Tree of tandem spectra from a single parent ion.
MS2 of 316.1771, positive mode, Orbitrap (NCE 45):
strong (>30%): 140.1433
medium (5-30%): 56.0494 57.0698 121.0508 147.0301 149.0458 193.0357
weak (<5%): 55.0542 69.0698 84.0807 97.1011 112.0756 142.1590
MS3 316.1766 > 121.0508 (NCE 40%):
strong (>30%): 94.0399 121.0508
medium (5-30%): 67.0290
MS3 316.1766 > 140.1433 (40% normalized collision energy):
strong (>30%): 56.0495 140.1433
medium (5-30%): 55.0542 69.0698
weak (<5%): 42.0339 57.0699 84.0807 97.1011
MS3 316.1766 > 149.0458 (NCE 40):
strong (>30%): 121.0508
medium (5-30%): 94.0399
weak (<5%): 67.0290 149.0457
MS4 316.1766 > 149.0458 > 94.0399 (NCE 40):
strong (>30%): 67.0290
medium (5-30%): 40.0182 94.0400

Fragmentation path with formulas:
C16H22N5O2+ -(C11H17NO2)-> C5H5N4+
C16H22N5O2+ -(C7H4N4O2)-> C9H18N+
C16H22N5O2+ -(C10H17NO)-> C6H5N4O+ -(C2HNO)-> C4H4N3+
What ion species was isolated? [M+H]+
Which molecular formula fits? C16H21N5O2
Structure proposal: CC(C)(C)C1CCN(C(=O)c2nc3cncnc3[nH]c2=O)CC1
